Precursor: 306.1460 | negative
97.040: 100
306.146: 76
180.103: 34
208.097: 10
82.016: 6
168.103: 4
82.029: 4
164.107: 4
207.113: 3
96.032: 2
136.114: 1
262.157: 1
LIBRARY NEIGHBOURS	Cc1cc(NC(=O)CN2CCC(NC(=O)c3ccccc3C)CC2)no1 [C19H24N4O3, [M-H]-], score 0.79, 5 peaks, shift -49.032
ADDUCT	[M-H]-
CANDIDATE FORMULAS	C15H21N3O4 (+0.2 ppm), C13H23F2N3OS (+0.9 ppm), C10H22ClN7O2 (+3.0 ppm), C13H26NO5P (-5.2 ppm); 21 CHNOPSFCl formulas within 10 ppm
FORMULA	C15H21N3O4
FRAGMENTS	208.097 C11H14NO3-, 180.103 C10H14NO2-, 97.040 C4H5N2O-
SMILES	Cc1cc(NC(=O)CN2C(C(=O)O)CC3CCCCC32)no1
INSTRUMENT	Bruker timsTOF Pro 2
COLLISION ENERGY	20/40/60 eV combined
CCS	185.7
